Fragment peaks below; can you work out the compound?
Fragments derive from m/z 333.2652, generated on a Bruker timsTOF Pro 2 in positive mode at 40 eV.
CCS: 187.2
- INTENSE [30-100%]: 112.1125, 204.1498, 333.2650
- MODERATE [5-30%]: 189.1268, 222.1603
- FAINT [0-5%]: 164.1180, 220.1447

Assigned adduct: [M+H]+. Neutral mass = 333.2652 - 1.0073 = 332.2579 Da.
Mass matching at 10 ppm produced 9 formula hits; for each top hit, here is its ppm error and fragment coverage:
C19H32N4O +0.9 ppm, 100%
C16H33FN4O2 -2.5 ppm, 26%
C17H37N2O2P -4.0 ppm, 26%
C18H37ClN2O -4.6 ppm, 26%
C12H29FN10 +5.6 ppm, 26%
Final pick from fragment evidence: C19H32N4O, at +0.9 ppm, RDBE 6.
Subformula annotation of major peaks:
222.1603 C12H20N3O+, loss of C7H13N
220.1447 C12H18N3O+, loss of C7H15N
204.1498 C12H18N3+, loss of C7H15NO
164.1180 C9H14N3+, loss of C10H19NO
112.1125 C7H14N+, loss of C12H19N3O
Candidate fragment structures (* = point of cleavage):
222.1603 *OC1CCN(c2ccnc(C(C)(C)C)n2)C1
220.1447 *OC1CCN(c2ccnc(C(C)(C)C)n2)C1
204.1498 *C1CCN(c2ccnc(C(C)(C)C)n2)C1
112.1125 *CCN1CCCCC1
All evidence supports C19H32N4O with the connectivity CC(C)(C)c1nccc(N2CCC(OCCN3CCCCC3)C2)n1.
